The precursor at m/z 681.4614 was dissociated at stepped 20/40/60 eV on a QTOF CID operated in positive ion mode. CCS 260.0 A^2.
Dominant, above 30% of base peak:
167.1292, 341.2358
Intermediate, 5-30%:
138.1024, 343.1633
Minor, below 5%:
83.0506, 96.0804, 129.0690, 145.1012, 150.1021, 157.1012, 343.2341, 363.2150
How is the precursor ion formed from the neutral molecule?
[2M+H]+
Formula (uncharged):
C20H28N4O
Report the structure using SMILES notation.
OCC1(C(NCc2nnc3n2CCCCC3)c2ccccc2)CCC1
